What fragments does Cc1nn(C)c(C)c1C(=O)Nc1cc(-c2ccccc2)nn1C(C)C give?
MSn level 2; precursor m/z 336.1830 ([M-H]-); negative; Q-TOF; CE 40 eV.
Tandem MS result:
109.0770[0.051] C6H9N2-;
158.0722[0.131] C9H8N3-;
184.0515[1.000] C10H6N3O-;
294.1367[0.737] C16H16N5O-;
336.1844[0.131] C19H22N5O-
CCS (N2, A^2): 193.3
